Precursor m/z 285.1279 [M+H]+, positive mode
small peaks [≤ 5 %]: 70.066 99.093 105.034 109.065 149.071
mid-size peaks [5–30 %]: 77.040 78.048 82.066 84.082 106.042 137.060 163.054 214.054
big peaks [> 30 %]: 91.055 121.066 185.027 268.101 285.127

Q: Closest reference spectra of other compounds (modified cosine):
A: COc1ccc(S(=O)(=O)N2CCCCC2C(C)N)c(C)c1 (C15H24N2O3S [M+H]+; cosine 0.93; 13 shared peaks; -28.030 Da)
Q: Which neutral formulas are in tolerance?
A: C10H21FN2O4S (+0.1 ppm), C11H25O4PS (-1.7 ppm), C12H25ClO3S (-2.4 ppm), C13H20N2O3S (+4.1 ppm); 29 CHNOPSFCl formulas within 10 ppm
Q: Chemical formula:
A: C13H20N2O3S
Q: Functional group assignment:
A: methoxy; primary amine; sulfonamide; benzene ring; pyrrolidine
Q: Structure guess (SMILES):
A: COc1ccc(S(=O)(=O)N2CCCC2CN)c(C)c1
Q: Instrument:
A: Bruker timsTOF Pro 2
Q: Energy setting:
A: 20/40/60 eV combined
